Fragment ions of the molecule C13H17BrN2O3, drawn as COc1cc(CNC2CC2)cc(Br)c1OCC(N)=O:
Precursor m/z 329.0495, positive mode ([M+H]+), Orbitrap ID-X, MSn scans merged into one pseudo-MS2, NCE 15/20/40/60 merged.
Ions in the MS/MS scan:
```text
Mz=214.970 rel=100 ion=C8H8BrO2+
Mz=271.992 rel=79 ion=C10H11BrNO3+
Mz=58.029 rel=23 ion=C2H4NO+
Mz=171.952 rel=15 ion=C6H5BrO+
Mz=199.947 rel=13 ion=C7H5BrO2+
Mz=213.986 rel=12 ion=C8H9BrNO+
Mz=53.002 rel=11
Mz=65.039 rel=10
```
